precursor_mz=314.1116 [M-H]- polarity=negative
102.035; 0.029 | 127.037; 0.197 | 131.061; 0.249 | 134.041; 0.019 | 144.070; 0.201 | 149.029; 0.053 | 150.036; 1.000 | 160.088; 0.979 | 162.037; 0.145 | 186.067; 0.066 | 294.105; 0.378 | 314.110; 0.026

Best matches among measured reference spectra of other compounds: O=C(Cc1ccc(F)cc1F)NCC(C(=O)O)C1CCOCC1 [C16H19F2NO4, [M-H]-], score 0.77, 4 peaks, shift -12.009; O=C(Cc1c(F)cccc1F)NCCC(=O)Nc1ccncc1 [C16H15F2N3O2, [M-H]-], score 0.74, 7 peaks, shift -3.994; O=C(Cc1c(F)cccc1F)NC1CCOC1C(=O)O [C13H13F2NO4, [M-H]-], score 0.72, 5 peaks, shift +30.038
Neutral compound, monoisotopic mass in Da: 315.1183
Proposed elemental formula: C17H15F2N3O
Neutral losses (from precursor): FH (hydrogen fluoride) to 294.105
Structural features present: amide, benzene ring, imidazole, aryl fluoride
Molecular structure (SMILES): Cc1ccc2[nH]c(CNC(=O)Cc3c(F)cccc3F)nc2c1
Compound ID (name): 2-(2,6-difluorophenyl)-N-[(5-methyl-1H-1,3-benzodiazol-2-yl)methyl]acetamide
Instrument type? Bruker timsTOF Pro 2
Which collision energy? 20/40/60 eV combined
Collision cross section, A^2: 176.6
